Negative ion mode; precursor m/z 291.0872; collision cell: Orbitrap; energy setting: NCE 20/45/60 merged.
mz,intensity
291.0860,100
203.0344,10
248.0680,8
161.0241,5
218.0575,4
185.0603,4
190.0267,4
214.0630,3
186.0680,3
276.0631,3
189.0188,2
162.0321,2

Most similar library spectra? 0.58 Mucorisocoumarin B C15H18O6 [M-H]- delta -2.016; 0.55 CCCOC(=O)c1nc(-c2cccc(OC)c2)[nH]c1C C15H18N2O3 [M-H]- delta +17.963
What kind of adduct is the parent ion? [M-H]-
MONOISOTOPIC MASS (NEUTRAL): 292.0947
Chemical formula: C15H16O6
For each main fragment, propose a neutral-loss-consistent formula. 248.0680 C13H12O5-; 203.0344 C11H7O4-; 161.0241 C9H5O3-
Neutral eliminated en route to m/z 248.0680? C2H3O
Classify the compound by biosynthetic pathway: Shikimates and Phenylpropanoids / Coumarins
What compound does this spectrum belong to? Altenuene
Please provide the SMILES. COc1cc(O)c2c(c1)C1=CC(O)C(O)CC1(C)OC2=O
